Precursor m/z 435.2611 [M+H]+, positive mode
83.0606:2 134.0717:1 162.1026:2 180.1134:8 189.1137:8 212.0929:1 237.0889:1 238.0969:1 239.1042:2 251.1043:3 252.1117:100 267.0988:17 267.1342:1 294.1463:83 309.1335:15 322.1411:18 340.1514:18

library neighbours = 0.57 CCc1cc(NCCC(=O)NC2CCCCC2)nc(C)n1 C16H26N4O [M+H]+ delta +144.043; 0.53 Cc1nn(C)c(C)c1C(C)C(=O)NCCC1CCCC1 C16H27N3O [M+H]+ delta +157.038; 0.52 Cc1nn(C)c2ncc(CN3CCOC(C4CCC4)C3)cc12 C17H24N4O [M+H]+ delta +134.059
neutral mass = 434.2543
formula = C23H30N8O
smiles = CN(C)C(=O)c1cc2cnc(Nc3ccc(N4CCNCC4)cn3)nc2n1C1CCCC1
name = Ribociclib
instrument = Orbitrap ID-X
collision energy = NCE 60
